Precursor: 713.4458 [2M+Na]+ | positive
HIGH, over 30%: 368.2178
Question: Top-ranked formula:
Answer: C17H27N7O
Question: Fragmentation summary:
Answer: 368.2178 C17H27N7NaO+
Question: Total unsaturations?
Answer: 8
Question: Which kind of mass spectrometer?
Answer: Bruker timsTOF Pro 2
Question: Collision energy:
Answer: 20 eV
Question: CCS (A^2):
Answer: 265.0
